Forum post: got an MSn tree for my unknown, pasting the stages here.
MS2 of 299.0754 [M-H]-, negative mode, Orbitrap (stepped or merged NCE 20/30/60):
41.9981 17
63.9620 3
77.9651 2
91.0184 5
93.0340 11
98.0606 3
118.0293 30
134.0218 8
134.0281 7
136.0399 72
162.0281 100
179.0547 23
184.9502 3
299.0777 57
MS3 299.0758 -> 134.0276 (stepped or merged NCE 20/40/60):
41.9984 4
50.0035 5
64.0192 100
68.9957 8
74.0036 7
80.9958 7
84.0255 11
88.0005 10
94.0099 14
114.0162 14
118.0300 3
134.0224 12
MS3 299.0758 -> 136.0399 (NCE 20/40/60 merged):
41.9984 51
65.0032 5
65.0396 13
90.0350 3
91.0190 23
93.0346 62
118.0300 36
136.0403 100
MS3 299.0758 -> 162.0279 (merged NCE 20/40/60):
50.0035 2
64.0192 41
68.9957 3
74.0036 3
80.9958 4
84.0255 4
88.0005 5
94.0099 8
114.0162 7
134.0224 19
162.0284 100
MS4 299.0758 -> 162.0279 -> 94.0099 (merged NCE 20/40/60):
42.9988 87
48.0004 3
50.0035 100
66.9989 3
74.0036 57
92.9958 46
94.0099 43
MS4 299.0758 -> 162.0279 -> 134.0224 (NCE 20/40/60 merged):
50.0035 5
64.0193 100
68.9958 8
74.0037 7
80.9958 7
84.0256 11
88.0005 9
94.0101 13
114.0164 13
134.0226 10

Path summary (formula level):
C12H10F3N4O2- -(C5H4F3N3)-> C7H6NO2-
C12H10F3N4O2- -(C7H7NO2)-> C5H3F3N3- -(N2)-> C5H3F3N-
1. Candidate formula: C12H11F3N4O2
2. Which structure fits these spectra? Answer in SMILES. CC(NC(=O)c1ccccc1O)c1nc(C(F)(F)F)n[nH]1
